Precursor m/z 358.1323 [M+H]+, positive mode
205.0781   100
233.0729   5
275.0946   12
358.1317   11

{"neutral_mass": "357.1237", "formula": "C17H16FN5O3", "fragments": "275.0946 C13H12FN4O2+, 205.0781 C11H10FN2O+", "smiles": "O=C(NC1CC1)c1noc(C2CCCN2c2nc3cc(F)ccc3o2)n1", "instrument": "Bruker timsTOF Pro 2", "collision_energy": "20 eV", "ccs": "183.7"}
